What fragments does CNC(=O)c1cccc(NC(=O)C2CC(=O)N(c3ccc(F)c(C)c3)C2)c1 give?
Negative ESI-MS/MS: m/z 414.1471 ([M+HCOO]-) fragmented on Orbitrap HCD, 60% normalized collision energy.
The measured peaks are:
203.0820 100
146.0606 37
231.0769 28
149.0715 24
175.0508 13
178.0668 12
144.0449 9
92.0501 8
130.0657 8
187.0871 6
53.0028 6
174.0555 4
128.0500 4
41.9981 4
206.0617 3
80.9977 3
124.0563 3
201.0664 3
229.0613 2
185.0713 2
